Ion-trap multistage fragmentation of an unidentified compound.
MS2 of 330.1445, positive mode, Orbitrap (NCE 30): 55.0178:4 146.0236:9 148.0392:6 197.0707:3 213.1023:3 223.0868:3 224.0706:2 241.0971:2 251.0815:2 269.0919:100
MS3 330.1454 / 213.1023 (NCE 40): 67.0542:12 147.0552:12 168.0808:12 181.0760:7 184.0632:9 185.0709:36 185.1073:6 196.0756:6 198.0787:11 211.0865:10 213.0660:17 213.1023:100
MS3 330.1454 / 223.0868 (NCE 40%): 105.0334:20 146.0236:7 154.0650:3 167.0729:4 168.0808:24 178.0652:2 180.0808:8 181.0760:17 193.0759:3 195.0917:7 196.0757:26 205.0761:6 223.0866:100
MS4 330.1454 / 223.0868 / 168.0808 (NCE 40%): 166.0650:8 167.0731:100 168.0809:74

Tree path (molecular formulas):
C17H20N3O4+, minus C4H7NO3 gives C13H13N2O+
C17H20N3O4+, minus C3H9NO3 gives C14H11N2O+, minus C2HNO gives C12H10N+
ADDUCT	[M+H]+
FORMULA	C17H19N3O4
SMILES	CON(C)C(=O)c1ccccc1NC(=O)c1noc2c1CCCC2
